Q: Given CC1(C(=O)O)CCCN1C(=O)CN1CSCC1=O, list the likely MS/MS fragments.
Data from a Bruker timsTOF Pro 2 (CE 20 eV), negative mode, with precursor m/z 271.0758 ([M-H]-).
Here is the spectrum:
MZ	I(rel)
271.076	1.00
227.086	0.07
209.075	0.14
185.075	0.17
181.099	0.07
179.082	0.11
128.071	0.70
102.001	0.04
